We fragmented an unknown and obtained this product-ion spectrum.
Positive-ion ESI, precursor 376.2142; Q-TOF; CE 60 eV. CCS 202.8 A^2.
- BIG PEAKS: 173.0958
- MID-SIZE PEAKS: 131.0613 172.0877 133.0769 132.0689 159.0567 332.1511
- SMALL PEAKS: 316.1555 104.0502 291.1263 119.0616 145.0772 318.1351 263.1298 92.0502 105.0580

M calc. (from [M+H]+): 376.2142 - 1.0073 = 375.2069 Da
Candidates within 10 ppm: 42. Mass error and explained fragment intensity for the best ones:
C19H26FN5O2 -0.3 ppm, 90%
C20H30N3O2P -1.7 ppm, 92%
C21H30ClN3O -2.2 ppm, 92%
C22H25N5O +2.7 ppm, 98%
C19H29N5OS -6.3 ppm, 90%
Fragment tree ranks C22H25N5O first (+2.7 ppm, RDBE 13).
Proposed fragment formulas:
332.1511 C19H18N5O+, loss of C3H8
316.1555 C19H18N5+, loss of C3H8O
173.0958 C12H13O+, loss of C10H13N5
172.0877 C10H10N3+, loss of C12H16N2O
159.0567 C9H7N2O+, loss of C13H19N3
133.0769 C8H9N2+, loss of C14H17N3O
132.0689 C8H8N2+, loss of C14H18N3O
131.0613 C8H7N2+, loss of C14H19N3O
104.0502 C7H6N+, loss of C15H20N4O
These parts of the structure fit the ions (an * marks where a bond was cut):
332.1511 *C1CN(C(=O)c2ccc(-n3nc(C)nc3C)cc2)c2ccccc2N1
172.0877 *c1ccc(-n2nc(C)nc2C)cc1
159.0567 *C(=O)N1CC(*)Nc2ccccc21
133.0769 *C1CN(*)c2ccccc2N1
The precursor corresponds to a C22H25N5O species with structure Cc1nc(C)n(-c2ccc(C(=O)N3CC(C(C)C)Nc4ccccc43)cc2)n1.
